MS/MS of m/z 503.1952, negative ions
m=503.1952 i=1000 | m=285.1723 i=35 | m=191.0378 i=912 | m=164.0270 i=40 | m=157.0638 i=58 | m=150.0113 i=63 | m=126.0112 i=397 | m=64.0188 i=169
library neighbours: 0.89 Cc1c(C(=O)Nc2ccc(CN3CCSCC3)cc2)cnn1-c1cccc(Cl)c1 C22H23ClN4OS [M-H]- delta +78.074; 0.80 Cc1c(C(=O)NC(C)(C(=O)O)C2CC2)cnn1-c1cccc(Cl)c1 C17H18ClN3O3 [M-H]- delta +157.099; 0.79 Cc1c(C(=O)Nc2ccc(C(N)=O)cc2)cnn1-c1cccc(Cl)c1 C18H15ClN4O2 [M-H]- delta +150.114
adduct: [M-H]-
candidate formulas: C24H33Cl2F3N4 (-1.9 ppm), C27H29ClN6O2 (-3.1 ppm), C16H33F5N4O6S (-3.2 ppm); 162 CHNOPSFCl formulas within 5 ppm
formula: C27H29ClN6O2
fragments: 285.1723 C16H21N4O-, 191.0378 C10H8ClN2-, 157.0638 C9H7N3-, 64.0188 C4H2N-
class: Benzene and substituted derivatives / Anilides
smiles: c1cc(N2CCC(N3CCOCC3)CC2)c(C#N)cc1NC(=O)c1cnn(-c2ccc(Cl)cc2)c1C
instrument: Orbitrap ID-X
collision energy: merged NCE 20/45/60
